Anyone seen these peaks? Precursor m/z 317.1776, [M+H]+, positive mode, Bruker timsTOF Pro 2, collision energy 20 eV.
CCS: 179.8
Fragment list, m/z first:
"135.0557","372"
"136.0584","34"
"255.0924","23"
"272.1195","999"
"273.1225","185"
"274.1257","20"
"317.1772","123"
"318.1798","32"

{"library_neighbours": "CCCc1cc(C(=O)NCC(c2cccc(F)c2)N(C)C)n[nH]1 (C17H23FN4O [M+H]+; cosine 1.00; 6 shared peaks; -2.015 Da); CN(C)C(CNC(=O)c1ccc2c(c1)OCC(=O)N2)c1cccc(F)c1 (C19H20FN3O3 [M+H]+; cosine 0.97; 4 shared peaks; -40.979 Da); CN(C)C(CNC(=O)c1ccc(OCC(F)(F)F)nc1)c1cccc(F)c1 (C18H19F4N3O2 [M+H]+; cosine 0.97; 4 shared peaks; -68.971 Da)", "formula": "C17H21FN4O", "fragments": "272.1195 C15H15FN3O+; 135.0557 C7H7N2O+", "neutral_losses": "C2H7N (dimethylamine or ethylamine) to 272.1195", "smiles": "CN(C)C(CNC(=O)c1cc(C2CC2)[nH]n1)c1cccc(F)c1"}
